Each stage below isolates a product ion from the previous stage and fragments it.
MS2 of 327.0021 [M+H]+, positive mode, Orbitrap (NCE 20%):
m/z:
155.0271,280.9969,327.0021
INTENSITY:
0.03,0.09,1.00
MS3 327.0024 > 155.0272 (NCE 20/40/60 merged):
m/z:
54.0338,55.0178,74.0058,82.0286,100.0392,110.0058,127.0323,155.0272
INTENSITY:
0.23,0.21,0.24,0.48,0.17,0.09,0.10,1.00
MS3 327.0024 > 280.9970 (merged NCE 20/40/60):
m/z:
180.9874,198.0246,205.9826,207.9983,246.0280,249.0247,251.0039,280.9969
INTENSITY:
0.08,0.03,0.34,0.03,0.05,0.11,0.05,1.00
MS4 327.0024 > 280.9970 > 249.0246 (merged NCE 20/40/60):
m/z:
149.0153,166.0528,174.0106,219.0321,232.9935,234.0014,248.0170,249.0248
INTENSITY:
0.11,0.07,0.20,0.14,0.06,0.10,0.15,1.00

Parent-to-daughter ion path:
C13H12ClN2O2S2+ -(C7H5ClOS)-> C6H7N2OS+
C13H12ClN2O2S2+ -(CH2O2)-> C12H10ClN2S2+ -(S)-> C12H10ClN2S+
{"formula": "C13H11ClN2O2S2", "smiles": "CSc1ncc(CC(=O)O)c(Sc2ccc(Cl)cc2)n1", "name": "[4-[(4-chlorophenyl)sulfanyl]-2-(methylsulfanyl)-5-pyrimidinyl]acetic acid"}
